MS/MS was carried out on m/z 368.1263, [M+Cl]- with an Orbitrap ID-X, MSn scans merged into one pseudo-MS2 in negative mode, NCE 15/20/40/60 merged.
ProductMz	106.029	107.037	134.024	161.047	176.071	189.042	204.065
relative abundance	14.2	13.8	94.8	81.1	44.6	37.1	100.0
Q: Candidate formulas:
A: C11H26ClF2N5S (+1.0 ppm), C18H23NO5 (-2.2 ppm), C11H23N7O3S (-4.2 ppm); 17 CHNOPSFCl formulas within 5 ppm
Q: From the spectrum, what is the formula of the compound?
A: C18H23NO5
Q: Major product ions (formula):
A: 204.065 C11H10NO3-, 161.047 C9H7NO2-, 134.024 C7H4NO2-
Q: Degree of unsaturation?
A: 8
Q: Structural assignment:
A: COc1ccc(NC(=O)C2CC(=O)OC23CCOC(C)(C)C3)cc1
